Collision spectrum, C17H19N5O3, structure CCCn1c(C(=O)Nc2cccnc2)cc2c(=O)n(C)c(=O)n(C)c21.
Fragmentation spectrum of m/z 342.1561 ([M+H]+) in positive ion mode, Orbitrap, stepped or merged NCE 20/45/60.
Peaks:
      mass/charge RelativeIntensity        annotation
          94.0522                 3           C5H6N2+
          95.0600                 7           C5H7N2+
         121.0393                72          C6H5N2O+
         137.1070                 3
         149.0343                 4
         180.0765                 2        C8H10N3O2+
         191.0812                 3       C10H11N2O2+
         206.0558                17         C9H8N3O3+
         222.1237                11       C11H16N3O2+
         248.1028                23       C12H14N3O3+
         299.1015                 3       C14H13N5O3+
         342.1557               100       C17H20N5O3+
